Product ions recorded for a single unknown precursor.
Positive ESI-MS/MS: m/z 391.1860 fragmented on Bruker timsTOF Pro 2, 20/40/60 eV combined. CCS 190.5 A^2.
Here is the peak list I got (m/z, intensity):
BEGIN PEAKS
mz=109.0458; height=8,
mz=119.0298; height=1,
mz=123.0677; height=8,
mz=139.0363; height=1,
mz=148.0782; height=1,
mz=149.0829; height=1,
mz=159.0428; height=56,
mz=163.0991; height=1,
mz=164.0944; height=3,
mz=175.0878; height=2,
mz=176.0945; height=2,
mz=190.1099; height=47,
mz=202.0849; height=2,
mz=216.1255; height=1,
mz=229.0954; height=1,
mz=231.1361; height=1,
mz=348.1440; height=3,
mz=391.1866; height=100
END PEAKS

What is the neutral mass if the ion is [M+H]+? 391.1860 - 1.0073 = 390.1787 Da.
Candidates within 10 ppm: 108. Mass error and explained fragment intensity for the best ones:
C19H21F3N6 +1.9 ppm, 99%
C16H23ClN10 -2.2 ppm, 92%
C18H26ClF3N4 -2.8 ppm, 60%
C13H32ClN4O5P -3.0 ppm, 78%
C17H27FN2O7 -3.9 ppm, 88%
m/z 109.0458 cannot arise from C16H23ClN10, but from C19H21F3N6 it is readily C7H6F+.
The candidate C19H21F3N6 wins on explained fragment intensity; error +1.9 ppm, RDBE 11.
The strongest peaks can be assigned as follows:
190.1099 C9H12N5+, loss of C10H10F3N
159.0428 C8H6F3+, loss of C11H16N6
109.0458 C7H6F+, loss of C12H16F2N6
Product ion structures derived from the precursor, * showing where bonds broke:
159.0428 *Cc1cccc(C(F)(F)F)c1
What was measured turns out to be CCc1cc(N2CCN(Cc3cccc(C(F)(F)F)c3)CC2)n2ncnc2n1, i.e. C19H21F3N6.
